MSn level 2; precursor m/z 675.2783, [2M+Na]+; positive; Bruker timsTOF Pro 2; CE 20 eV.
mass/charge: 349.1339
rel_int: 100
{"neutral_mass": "326.1442", "formula": "C16H20F2N2O3"}
